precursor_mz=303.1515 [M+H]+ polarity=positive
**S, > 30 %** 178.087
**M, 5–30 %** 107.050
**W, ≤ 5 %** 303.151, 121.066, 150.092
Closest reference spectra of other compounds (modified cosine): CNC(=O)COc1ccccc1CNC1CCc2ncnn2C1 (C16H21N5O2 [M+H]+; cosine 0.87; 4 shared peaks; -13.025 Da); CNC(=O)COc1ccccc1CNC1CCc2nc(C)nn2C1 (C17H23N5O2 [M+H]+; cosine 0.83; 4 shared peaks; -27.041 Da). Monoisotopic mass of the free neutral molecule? 302.1431. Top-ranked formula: C17H19FN2O2. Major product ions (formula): 178.087 C10H12NO2+. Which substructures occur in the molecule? amide; aniline nitrogen; benzene ring; aryl fluoride. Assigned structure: Cc1ccc(F)c(NCc2ccccc2OCC(=O)NC)c1. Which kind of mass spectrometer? Bruker timsTOF Pro 2. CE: 20 eV. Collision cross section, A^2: 168.1.
